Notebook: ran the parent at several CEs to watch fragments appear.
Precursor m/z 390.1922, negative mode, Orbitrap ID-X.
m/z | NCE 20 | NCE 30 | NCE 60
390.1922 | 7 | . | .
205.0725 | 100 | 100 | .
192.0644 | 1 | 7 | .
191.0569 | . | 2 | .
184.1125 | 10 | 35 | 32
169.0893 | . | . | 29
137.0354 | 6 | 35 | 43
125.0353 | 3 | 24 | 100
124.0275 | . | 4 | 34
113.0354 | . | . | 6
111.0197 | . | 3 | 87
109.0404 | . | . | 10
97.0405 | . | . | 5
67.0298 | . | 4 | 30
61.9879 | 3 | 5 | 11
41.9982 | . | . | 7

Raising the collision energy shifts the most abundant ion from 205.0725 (C9H9N4O2-) to 125.0353 (C5H5N2O2-).
ADDUCT: [M-H]-
FRAGMENTS: 205.0725 C9H9N4O2-, 184.1125 C13H14N-, 169.0893 C12H11N-, 137.0354 C6H5N2O2-, 125.0353 C5H5N2O2-, 111.0197 C4H3N2O2-, 67.0298 C3H3N2-
FORMULA: C22H25N5O2
NAME: 3,12-Dihydroroquefortine
SMILES: C=CC(C)(C)C12CC3C(=O)NC(Cc4cnc[nH]4)C(=O)N3C1Nc1ccccc12
